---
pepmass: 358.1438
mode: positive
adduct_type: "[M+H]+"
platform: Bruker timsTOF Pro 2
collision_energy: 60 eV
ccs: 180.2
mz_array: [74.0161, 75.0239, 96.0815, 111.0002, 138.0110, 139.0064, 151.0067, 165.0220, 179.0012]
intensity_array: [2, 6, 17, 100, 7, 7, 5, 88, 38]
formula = C18H20ClN5O
precursor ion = C18H21ClN5O+
fragments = 179.0012 C8H4ClN2O+, 165.0220 C8H6ClN2+, 111.0002 C6H4Cl+, 96.0815 C6H10N+, 75.0239 C6H3+
groups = tertiary amine; benzene ring; piperidine; imidazole; aryl chloride
smiles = n1oc(CCN2CCC(n3ccnc3)CC2)nc1-c1cccc(Cl)c1
